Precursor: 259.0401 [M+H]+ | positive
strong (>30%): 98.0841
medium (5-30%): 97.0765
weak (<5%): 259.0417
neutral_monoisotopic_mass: 258.0327. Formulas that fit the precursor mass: C11H12Cl2N2O (+0.6 ppm), C10H12ClN2O2P (+1.3 ppm), C9H7F5O3 (+5.0 ppm); 19 CHNOPSFCl formulas within 5 ppm. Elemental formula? C11H12Cl2N2O. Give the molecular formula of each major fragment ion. 98.0841 C5H10N2+, 97.0765 C5H9N2+. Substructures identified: benzene ring, aryl chloride. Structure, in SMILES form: CC(Oc1c(Cl)cccc1Cl)C1=NCCN1. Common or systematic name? Lofexidine. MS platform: Orbitrap ID-X. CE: 30% (normalized).
